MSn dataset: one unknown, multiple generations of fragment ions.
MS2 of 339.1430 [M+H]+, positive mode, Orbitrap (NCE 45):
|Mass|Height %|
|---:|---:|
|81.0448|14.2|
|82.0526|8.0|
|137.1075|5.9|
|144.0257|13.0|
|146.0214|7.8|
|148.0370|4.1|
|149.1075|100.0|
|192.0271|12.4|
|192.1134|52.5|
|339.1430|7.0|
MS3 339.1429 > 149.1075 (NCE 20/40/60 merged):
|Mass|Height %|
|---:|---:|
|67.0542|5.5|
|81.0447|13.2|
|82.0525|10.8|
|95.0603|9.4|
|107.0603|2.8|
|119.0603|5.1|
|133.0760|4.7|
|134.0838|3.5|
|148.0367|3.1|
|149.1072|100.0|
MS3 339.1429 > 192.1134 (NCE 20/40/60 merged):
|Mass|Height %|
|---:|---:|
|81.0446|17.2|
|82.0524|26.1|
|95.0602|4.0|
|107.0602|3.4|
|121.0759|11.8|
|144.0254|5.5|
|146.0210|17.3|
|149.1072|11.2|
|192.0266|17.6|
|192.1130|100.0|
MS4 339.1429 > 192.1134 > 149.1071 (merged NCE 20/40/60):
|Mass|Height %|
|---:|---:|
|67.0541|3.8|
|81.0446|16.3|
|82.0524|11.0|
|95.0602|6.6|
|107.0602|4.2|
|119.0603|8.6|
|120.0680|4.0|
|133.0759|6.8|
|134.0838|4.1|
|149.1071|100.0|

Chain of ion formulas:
C16H18F3N4O+ -(C7H5F3N2O)-> C9H13N2+
C16H18F3N4O+ -(C6H4F3N)-> C10H14N3O+ -(CHNO)-> C9H13N2+
What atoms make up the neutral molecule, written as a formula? C16H17F3N4O. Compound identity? 2-{4-[(1H-imidazol-2-yl)methyl]piperidine-1-carbonyl}-3-(trifluoromethyl)pyridine. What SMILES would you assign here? C1CC(Cc2ncc[nH]2)CCN1C(=O)c1ncccc1C(F)(F)F.
